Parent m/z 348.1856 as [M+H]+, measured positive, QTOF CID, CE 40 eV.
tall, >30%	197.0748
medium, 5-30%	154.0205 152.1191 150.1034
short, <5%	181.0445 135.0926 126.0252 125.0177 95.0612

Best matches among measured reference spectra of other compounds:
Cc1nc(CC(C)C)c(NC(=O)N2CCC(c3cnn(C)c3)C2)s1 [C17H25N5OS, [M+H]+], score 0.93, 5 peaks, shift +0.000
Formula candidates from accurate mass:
C17H25N5OS (+1.0 ppm), C16H27ClFN3O2 (+2.1 ppm), C15H27FN3O3P (+2.6 ppm), C14H23F6N3 (-3.7 ppm), C17H22FN5O2 (+7.4 ppm); 36 CHNOPSFCl formulas within 10 ppm
Anyone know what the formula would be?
C17H25N5OS
Which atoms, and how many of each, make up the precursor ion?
C17H26N5OS+
Which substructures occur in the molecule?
urea, piperidine, imidazole, thiazole
Which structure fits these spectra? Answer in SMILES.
Cc1nc(CC(C)C)c(NC(=O)N2CCC(c3c[nH]cn3)CC2)s1
